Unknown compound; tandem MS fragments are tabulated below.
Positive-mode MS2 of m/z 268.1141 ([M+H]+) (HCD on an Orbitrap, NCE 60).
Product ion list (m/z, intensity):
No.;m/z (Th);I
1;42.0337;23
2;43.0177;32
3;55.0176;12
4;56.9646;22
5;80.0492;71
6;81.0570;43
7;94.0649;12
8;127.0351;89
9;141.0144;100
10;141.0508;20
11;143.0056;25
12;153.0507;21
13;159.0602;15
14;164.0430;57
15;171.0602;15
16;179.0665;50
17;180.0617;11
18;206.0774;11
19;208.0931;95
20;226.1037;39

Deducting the [M+H]+ adduct from the precursor gives 268.1141 - 1.0073 = 267.1068 Da.
Of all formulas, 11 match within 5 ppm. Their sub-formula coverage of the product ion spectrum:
C8H17N3O7 +0.7 ppm, 76%
C14H15F2NO2 -1.0 ppm, 92%
C7H12F3N7O +4.8 ppm, 81%
Record: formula C14H15F2NO2; mass accuracy -1.0 ppm; RDBE 7; chosen by fragment support.
Reading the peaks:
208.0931 C12H12F2N+, loss of C2H4O2
179.0665 C11H9F2+, loss of C3H7NO2
164.0430 C10H6F2+, loss of C4H10NO2
141.0144 C7H3F2O+, loss of C7H13NO
127.0351 C7H5F2+, loss of C7H11NO2
81.0570 C5H7N+, loss of C9H9F2O2
80.0492 C5H6N+, loss of C9H10F2O2
Portions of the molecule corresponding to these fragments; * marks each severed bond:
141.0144 *C(=O)c1ccc(F)cc1F
81.0570 *C1CCN(*)CC1
80.0492 *C1CCN(*)CC1
Conclusion: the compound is CC(=O)N1CCC(C(=O)c2ccc(F)cc2F)CC1, formula C14H15F2NO2.
